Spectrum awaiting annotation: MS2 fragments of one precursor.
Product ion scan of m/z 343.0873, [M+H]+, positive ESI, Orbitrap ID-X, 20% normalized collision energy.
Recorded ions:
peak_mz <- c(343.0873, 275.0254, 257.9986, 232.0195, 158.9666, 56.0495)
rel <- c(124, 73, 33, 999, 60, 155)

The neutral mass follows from [M+H]+ as 343.0873 - 1.0073 = 342.0800 Da.
Mass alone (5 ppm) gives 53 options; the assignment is C15H19ClN2O3S, error -1.4 ppm, RDBE 7.
Annotated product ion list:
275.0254 C10H12ClN2O3S+, loss of C5H8
257.9986 C10H9ClNO3S+, loss of C5H11N
232.0195 C9H11ClNO2S+, loss of C6H9NO
158.9666 C6H4ClOS+, loss of C9H16N2O2
56.0495 C3H6N+, loss of C12H14ClNO3S
For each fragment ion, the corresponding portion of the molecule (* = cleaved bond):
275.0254 *NC(=O)N1CC(S(=O)(=O)c2ccc(Cl)cc2)C1
257.9986 *C(=O)N1CC(S(=O)(=O)c2ccc(Cl)cc2)C1
232.0195 *N1CC(S(=O)(=O)c2ccc(Cl)cc2)C1
56.0495 *C1CN(*)C1
Formula C15H19ClN2O3S - structure O=C(NC1CCCC1)N1CC(S(=O)(=O)c2ccc(Cl)cc2)C1.
